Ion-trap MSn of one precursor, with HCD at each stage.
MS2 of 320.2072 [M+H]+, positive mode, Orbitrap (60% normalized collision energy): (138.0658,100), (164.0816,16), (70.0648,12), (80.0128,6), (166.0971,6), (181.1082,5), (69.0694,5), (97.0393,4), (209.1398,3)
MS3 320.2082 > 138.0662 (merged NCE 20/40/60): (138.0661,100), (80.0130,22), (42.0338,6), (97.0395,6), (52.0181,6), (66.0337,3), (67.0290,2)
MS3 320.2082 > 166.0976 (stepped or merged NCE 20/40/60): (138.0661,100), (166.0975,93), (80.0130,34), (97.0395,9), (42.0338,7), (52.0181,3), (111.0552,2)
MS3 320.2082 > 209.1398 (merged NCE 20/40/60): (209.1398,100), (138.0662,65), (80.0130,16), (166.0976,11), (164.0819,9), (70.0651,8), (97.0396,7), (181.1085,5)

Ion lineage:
C16H26N5O2+ -(C10H18N2O)-> C6H8N3O+
C16H26N5O2+ -(C8H14N2O)-> C8H12N3O+
C16H26N5O2+ -(C6H9NO)-> C10H17N4O+
formula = C16H25N5O2
smiles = CCOc1ccc(N2CCN(C(=O)NC3CCCC3)CC2)nn1
